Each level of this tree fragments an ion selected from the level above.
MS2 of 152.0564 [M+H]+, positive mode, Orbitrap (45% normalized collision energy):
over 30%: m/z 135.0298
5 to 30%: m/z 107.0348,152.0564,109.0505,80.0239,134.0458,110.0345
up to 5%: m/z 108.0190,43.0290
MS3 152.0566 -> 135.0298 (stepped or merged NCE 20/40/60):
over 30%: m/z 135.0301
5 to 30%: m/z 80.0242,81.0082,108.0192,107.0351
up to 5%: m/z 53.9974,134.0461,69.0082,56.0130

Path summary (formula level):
C5H6N5O+ -(H3N)-> C5H3N4O+
Provide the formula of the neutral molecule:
C5H5N5O
Class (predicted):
Imidazopyrimidines
Resolved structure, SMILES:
Nc1[nH]c(=O)nc2nc[nH]c12
Name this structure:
Isoxanthopterin
